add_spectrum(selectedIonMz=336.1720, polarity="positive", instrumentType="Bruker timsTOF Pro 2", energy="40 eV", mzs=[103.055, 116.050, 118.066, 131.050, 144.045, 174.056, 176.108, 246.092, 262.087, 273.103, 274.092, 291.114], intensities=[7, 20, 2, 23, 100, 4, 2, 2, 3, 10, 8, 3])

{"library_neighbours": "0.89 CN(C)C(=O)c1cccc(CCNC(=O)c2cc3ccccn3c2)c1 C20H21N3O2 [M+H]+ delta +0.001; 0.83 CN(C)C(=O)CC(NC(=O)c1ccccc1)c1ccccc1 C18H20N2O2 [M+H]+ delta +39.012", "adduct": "[M+H]+", "formula": "C20H21N3O2", "fragments": "144.045 C9H6NO+; 131.050 C9H7O+; 116.050 C8H6N+", "smiles": "CN(C)C(=O)c1cccc(CCNC(=O)c2ccc3cc[nH]c3c2)c1"}
